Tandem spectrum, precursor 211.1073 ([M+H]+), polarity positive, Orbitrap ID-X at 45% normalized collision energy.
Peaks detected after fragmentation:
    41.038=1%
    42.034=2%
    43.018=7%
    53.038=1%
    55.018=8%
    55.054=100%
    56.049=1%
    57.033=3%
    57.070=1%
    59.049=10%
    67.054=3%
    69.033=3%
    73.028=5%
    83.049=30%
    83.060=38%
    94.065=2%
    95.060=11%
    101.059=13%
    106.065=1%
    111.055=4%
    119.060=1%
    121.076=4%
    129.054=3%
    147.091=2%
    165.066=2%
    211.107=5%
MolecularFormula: C10H14N2O3
Annotated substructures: carboxylic acid; pyrazole
Structure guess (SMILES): Cn1cc(C2OCCCC2C(=O)O)cn1
